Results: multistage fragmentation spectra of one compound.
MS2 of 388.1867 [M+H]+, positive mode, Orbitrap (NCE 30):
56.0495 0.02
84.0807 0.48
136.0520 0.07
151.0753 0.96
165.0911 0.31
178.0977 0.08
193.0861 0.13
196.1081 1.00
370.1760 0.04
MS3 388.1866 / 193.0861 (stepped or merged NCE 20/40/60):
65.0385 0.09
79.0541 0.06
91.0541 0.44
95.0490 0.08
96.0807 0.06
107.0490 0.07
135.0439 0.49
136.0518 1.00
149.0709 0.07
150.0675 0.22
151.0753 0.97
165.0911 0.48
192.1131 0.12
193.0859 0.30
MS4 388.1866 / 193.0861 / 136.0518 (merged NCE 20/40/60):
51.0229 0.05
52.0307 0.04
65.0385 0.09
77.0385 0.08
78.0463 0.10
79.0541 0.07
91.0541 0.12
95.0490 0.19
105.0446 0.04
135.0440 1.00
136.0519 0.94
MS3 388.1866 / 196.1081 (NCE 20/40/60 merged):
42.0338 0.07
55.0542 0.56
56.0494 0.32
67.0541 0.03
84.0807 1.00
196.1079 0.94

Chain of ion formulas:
C20H26N3O5+, minus C9H13N3O2 gives C11H13O3+, minus C3H5O gives C8H8O2+
C20H26N3O5+, minus C11H12O3 gives C9H14N3O2+
FORMULA: C20H25N3O5
SMILES: COc1cccc(CCC(=O)N2CCC(n3cc(C(=O)O)cn3)CC2)c1OC
